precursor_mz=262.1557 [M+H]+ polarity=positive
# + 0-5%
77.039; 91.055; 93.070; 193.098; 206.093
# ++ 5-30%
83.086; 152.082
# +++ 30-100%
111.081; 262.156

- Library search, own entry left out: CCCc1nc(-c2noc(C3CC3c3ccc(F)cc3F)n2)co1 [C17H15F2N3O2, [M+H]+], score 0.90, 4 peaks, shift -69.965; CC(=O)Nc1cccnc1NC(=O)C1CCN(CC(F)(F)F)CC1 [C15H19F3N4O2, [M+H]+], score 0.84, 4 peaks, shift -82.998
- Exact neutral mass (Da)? 261.1477
- What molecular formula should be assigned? C14H19N3O2
- PRECURSOR_FORMULA: C14H20N3O2+
- Fragment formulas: 206.093 C10H12N3O2+; 152.082 C7H10N3O+; 83.086 C6H11+
- Putative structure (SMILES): CCCc1nc(-c2noc(C3CC3CCC)n2)co1
- Which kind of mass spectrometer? Bruker timsTOF Pro 2
- Energy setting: 20/40/60 eV combined
- CCS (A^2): 170.1
